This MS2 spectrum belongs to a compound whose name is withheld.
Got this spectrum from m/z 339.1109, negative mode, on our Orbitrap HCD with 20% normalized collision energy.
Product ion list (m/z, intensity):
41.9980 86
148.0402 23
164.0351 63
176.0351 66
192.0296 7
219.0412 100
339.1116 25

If [M-H]- is correct, the neutral compound is 339.1109 + 1.0073 = 340.1182 Da.
Searched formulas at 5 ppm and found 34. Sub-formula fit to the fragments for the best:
C14H17FN4O5 -0.4 ppm, 100%
C15H21N2O5P -1.9 ppm, 100%
C17H16N4O4 +3.0 ppm, 100%
Tied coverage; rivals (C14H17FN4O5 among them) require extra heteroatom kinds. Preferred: C17H16N4O4, +3.0 ppm, RDBE 12.
Fragments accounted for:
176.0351 C9H6NO3-, loss of C8H9N3O
164.0351 C8H6NO3-, loss of C9H9N3O
148.0402 C8H6NO2-, loss of C9H9N3O2
41.9980 CNO-, loss of C16H15N3O3; cyanate
Structural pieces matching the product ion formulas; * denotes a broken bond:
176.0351 *CNC(=O)c1ccc2c(c1)OCO2
164.0351 *NC(=O)c1ccc2c(c1)OCO2
Formula C17H16N4O4 - structure O1COc2ccc(C(=O)NCc3nc(-c4cccn4CC)no3)cc21.
